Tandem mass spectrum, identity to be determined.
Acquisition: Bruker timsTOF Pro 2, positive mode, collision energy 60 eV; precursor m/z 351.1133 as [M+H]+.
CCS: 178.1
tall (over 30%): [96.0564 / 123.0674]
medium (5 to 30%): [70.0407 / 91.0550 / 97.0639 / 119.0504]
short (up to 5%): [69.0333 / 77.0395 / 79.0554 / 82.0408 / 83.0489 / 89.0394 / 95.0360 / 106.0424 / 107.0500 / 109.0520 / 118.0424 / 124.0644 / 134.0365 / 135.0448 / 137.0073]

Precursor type [M+H]+; M(neutral) = 351.1133 - 1.0073 = 350.1060 Da.
formula_candidates=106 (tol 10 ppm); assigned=C15H18N4O4S; error=+3.3 ppm; rdbe=9
Going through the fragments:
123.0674 C5H7N4+, loss of C10H12O4S
119.0504 C8H7O+, loss of C7H12N4O3S
109.0520 C4H5N4+, loss of C11H14O4S
96.0564 C4H6N3+, loss of C11H13NO4S
91.0550 C7H7+, loss of C8H12N4O4S
77.0395 C6H5+, loss of C9H14N4O4S; phenyl
70.0407 C2H4N3+, loss of C13H15NO4S
Structure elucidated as CCOC(=O)c1cc(S(=O)(=O)N2CCn3cnnc3C2)ccc1C; its formula is C15H18N4O4S.
